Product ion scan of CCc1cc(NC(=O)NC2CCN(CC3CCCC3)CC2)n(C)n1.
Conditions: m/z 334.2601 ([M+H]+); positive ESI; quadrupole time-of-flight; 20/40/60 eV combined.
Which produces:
m/z	int	assignment
82.0653	0.03	C5H8N+
83.0860	0.06	C6H11+
84.0811	0.13	C5H10N+
96.0560	0.02	C4H6N3+
98.0715	0.03	C4H8N3+
98.0839	0.04	C5H10N2+
98.0967	0.05	C6H12N+
111.0794	0.02
111.0918	0.07	C6H11N2+
124.0509	0.08	C5H6N3O+
126.1030	0.51	C6H12N3+
127.0870	0.12	C6H11N2O+
152.0822	0.30	C7H10N3O+
166.1598	0.10	C11H20N+
183.1863	0.05	C11H23N2+
195.1245	0.06	C9H15N4O+
209.1656	1.00	C12H21N2O+
334.2608	0.49	C18H32N5O+
Collision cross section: 191.7
